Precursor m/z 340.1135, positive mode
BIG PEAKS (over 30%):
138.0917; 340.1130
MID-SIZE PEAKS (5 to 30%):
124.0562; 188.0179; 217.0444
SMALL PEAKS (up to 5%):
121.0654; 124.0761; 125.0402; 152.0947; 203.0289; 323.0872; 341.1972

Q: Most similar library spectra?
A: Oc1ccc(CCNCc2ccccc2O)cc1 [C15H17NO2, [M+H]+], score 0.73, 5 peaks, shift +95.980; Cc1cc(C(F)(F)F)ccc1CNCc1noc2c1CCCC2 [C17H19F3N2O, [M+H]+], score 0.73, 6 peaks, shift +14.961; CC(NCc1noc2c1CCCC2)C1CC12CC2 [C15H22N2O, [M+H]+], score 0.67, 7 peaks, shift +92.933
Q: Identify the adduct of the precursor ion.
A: [M+H]+
Q: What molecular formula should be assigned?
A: C15H18FN3O3S
Q: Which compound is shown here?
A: 3-fluoro-4-({[(4,5,6,7-tetrahydro-1,2-benzoxazol-3-yl)methyl]amino}methyl)benzene-1-sulfonamide
Q: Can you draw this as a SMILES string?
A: NS(=O)(=O)c1ccc(CNCc2noc3c2CCCC3)c(F)c1
Q: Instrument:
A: Bruker timsTOF Pro 2
Q: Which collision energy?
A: 20 eV
Q: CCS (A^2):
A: 184.1
